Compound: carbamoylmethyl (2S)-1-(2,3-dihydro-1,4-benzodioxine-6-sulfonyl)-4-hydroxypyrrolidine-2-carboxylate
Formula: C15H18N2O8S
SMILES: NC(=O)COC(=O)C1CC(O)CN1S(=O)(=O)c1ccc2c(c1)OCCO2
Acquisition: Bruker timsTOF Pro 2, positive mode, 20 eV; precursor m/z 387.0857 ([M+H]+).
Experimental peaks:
m/z 171.077 5 (C7H11N2O3+); 199.006 12 (C8H7O4S+); 284.059 100 (C12H14NO5S+); 286.057 8; 387.085 3 (C15H19N2O8S+).
CCS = 183.6
